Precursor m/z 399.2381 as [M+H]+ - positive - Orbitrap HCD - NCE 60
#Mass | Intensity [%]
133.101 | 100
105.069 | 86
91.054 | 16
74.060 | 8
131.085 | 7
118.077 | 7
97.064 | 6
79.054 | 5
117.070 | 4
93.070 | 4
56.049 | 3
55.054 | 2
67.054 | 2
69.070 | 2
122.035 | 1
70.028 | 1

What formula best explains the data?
C22H30N4O3
Tentative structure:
CC(C)c1ccc(Cn2nccc2NC(=O)N2CCOC3(CCCOC3)C2)cc1
